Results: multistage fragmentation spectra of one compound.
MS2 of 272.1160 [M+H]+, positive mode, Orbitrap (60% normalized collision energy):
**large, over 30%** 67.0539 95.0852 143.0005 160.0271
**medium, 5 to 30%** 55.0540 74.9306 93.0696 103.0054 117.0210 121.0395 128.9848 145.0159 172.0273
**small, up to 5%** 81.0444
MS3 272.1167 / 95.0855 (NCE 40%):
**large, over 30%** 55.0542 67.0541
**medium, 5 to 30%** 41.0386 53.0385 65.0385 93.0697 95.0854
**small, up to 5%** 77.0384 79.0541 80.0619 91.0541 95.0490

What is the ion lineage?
C12H19ClN3O2+, minus C5H8ClN3O2 gives C7H11+
Formula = C12H18ClN3O2
Smiles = COc1ncc(Cl)c(NCC2(O)CCCCC2)n1
